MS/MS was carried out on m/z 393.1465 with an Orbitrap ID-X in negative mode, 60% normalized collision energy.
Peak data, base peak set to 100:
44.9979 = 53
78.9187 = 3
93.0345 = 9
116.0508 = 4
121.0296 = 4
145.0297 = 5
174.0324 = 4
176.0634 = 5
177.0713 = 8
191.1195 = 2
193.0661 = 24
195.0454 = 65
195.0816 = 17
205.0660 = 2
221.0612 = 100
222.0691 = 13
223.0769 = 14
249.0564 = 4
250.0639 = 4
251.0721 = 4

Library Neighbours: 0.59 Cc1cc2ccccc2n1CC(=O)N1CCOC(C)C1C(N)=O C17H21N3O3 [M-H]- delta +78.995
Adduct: [M-H]-
Candidate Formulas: C10H25F2N6O6P (-0.9 ppm), C22H22N2O5 (+2.3 ppm), C15H30F3O4PS (-4.3 ppm); 68 CHNOPSFCl formulas within 5 ppm
Formula: C22H22N2O5
Fragments: 223.0769 C15H11O2-; 222.0691 C15H10O2-; 221.0612 C15H9O2-; 195.0816 C14H11O-; 193.0661 C14H9O-; 177.0713 C14H9-; 93.0345 C6H5O-; 44.9979 CHO2-
Smiles: CN(C)CCN1C(=O)C(=O)C(=C(O)c2ccccc2)C1c1ccc2c(c1)OCO2
